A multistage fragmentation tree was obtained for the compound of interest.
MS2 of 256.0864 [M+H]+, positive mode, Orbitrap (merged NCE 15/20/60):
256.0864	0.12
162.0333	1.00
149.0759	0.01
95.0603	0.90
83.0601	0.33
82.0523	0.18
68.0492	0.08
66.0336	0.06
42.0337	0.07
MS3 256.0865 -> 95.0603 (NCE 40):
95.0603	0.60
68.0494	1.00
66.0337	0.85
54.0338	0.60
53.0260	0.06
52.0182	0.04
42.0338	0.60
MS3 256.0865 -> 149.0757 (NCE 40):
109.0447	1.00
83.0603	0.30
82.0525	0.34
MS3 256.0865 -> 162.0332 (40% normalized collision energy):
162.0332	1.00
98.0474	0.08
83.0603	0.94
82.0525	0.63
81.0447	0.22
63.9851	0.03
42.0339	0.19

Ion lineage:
C9H14N5O2S+ -(C4H7N3O2S)-> C5H7N2+
C9H14N5O2S+ -(C5H6N2)-> C4H8N3O2S+
formula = C9H13N5O2S
smiles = Cc1[nH]ncc1CNS(=O)(=O)c1cn(C)cn1
